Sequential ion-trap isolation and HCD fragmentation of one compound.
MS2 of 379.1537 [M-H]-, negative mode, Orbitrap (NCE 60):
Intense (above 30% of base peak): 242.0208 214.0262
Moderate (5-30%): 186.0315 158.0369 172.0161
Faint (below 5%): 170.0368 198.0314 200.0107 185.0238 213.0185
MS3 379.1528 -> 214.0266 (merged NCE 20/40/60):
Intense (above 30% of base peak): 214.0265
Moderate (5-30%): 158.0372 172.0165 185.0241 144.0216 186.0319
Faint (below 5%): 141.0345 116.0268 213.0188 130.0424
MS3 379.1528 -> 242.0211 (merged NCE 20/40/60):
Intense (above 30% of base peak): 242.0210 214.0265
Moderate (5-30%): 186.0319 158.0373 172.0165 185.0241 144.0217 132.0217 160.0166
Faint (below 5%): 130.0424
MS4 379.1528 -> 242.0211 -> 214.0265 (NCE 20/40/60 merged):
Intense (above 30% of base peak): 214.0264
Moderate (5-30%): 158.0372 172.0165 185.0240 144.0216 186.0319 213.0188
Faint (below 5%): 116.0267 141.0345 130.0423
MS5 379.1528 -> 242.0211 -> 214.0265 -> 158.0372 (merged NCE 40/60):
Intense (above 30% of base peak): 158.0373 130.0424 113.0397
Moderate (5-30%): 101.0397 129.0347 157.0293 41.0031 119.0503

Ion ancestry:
C23H23O5- -(C11H17O)-> C12H6O4-
C23H23O5- -(C10H17)-> C13H6O5- -(CO)-> C12H6O4- -(C2O2)-> C10H6O2-
formula	C23H24O5
class	1-benzopyrans
np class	Shikimates and Phenylpropanoids; Xanthones; Plant xanthones
smiles	CC(C)=CCCC(C)=CCOc1ccc2oc3cc(O)cc(O)c3c(=O)c2c1
name	7-[(2E)-3,7-dimethylocta-2,6-dienoxy]-1,3-dihydroxyxanthen-9-one
reported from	Cratoxylum cochinchinense
